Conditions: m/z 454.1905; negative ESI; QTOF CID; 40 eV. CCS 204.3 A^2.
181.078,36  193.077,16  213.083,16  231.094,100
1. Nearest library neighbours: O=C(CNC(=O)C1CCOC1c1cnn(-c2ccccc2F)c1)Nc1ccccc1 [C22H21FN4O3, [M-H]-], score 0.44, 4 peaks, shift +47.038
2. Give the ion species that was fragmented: [M+HCOO]-
3. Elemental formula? C22H24FN5O2
4. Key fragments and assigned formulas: 231.094 C13H12FN2O-, 213.083 C13H10FN2-, 193.077 C13H9N2-
5. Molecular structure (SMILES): CN(C)c1ccc(CNC(=O)C2CCOC2c2cnn(-c3ccccc3F)c2)cn1
6. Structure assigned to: (2S,3S)-N-{[6-(dimethylamino)pyridin-3-yl]methyl}-2-[1-(2-fluorophenyl)-1H-pyrazol-4-yl]oxolane-3-carboxamide
